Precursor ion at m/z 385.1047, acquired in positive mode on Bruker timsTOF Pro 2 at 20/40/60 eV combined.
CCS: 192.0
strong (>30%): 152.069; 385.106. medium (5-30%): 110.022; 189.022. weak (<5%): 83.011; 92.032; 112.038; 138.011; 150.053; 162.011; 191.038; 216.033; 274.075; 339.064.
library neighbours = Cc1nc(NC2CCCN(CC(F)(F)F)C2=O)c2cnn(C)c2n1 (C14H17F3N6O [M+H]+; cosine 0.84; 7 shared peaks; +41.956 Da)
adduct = [M+H]+
neutral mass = 384.0965
candidate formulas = C17H16ClF3N4O (+2.5 ppm), C20H17FN2O3S (+7.9 ppm), C11H21Cl2F3N4O3 (+8.2 ppm), C19H19ClF2O4 (+8.9 ppm); 176 CHNOPSFCl formulas within 10 ppm
formula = C17H16ClF3N4O
precursor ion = C17H17ClF3N4O+
fragments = 152.069 C6H9F3N+; 150.053 C6H7F3N+; 112.038 C3H5F3N+; 110.022 C3H3F3N+; 83.011 C2H2F3+
smiles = O=C(NC1CCN(CC(F)(F)F)C1)c1ccnc(-c2ccc(Cl)cc2)n1
